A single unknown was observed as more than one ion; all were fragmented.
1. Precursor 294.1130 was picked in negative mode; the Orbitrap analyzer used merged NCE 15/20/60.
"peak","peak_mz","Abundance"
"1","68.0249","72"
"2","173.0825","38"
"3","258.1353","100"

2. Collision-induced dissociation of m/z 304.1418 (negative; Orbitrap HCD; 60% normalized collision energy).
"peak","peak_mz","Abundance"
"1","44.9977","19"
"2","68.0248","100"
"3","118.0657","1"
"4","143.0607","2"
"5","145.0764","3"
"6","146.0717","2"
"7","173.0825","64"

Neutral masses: 259.1436 from 294.1130 as [M+Cl]-; 259.1436 from 304.1418 as [M+HCOO]-.
Determine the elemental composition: C13H17N5O. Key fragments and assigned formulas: from the [M+Cl]- precursor, 258.1353 C13H16N5O-, 173.0825 C9H9N4-, 68.0249 C2H2N3-. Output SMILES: CC(CN)C(=O)Nc1cccc(Cn2cncn2)c1. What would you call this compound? 3-amino-2-methyl-N-{3-[(1H-1,2,4-triazol-1-yl)methyl]phenyl}propanamide.
